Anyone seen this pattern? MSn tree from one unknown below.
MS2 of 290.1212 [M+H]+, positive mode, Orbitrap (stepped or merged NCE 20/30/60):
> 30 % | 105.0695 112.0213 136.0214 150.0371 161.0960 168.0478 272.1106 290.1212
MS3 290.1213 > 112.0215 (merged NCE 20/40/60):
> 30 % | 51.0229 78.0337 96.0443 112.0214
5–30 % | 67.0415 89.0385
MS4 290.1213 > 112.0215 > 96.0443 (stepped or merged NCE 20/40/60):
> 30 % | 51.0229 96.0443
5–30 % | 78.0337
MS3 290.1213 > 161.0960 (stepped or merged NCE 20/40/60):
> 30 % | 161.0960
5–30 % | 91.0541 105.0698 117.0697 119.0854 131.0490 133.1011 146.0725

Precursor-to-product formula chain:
C16H20NO2S+ -(C11H14O2)-> C5H6NS+
C16H20NO2S+ -(C5H7NOS)-> C11H13O+
Q: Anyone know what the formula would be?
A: C16H19NO2S
Q: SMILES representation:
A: c1(OCC(O)CSc2ccccn2)c(C)cccc1C
